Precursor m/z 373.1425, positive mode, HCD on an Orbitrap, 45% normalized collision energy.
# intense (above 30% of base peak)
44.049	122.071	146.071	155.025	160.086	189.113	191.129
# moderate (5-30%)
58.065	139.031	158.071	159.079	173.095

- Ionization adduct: [M+H]+
- Formula: C19H21ClN4O2
- Elucidated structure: Cc1cc(OCC(=O)N2CC3CN(c4ncccn4)CC3C2)ccc1Cl
